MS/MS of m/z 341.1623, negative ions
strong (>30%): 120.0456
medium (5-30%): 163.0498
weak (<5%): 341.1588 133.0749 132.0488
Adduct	[M-H]-
Formula	C18H22N4O3
Rdbe	10
Smiles	n1(C)nccc1C1OCCCC1CNC(=O)c1ccc(C(N)=O)cc1
Instrument	Bruker timsTOF Pro 2
Collision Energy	40 eV
Ccs	188.3
